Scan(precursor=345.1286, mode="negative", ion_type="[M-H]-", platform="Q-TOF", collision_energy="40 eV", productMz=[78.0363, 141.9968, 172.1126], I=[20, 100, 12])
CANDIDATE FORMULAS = C18H22N2O3S (+2.2 ppm), C21H18F4 (+4.1 ppm), C18H25ClF2S (+7.3 ppm); 79 CHNOPSFCl formulas within 10 ppm
FORMULA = C18H22N2O3S
FRAGMENTS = 172.1126 C12H14N-, 141.9968 C5H4NO2S-, 78.0363 C5H4N-
GROUPS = methoxy, sulfonamide, benzene ring, pyridine
SMILES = COc1ccccc1C1(CNS(=O)(=O)c2cccnc2)CCCC1
